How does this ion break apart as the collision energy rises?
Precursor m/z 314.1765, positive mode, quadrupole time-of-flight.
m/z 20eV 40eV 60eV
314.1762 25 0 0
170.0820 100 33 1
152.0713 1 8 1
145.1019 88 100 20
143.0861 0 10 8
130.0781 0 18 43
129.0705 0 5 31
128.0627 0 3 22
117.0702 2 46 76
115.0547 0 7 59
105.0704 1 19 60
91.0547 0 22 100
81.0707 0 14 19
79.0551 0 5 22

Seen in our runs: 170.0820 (C8H12NO3+) tops the low-energy scan, 91.0547 (C7H7+) tops the high-energy scan.
Question: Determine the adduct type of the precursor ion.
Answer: [M+H-H2O]+
Question: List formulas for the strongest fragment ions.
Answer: 170.0820 C8H12NO3+, 145.1019 C11H13+, 130.0781 C10H10+, 129.0705 C10H9+, 128.0627 C10H8+, 117.0702 C9H9+, 115.0547 C9H7+, 91.0547 C7H7+
Question: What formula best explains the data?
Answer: C19H25NO4
Question: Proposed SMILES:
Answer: CC1(C)CN(C(=O)C2(CC(=O)O)CCOCC2)C1c1ccccc1
